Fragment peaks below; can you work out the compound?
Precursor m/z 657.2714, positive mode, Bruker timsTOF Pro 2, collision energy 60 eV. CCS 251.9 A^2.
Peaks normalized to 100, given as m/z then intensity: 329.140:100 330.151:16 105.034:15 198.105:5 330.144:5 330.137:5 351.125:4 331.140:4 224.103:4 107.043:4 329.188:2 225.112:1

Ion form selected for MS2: [2M+H]+. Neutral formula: C20H16N4O. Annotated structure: Cc1ccc(-c2nc3ncccn3c2NC(=O)c2ccccc2)cc1.
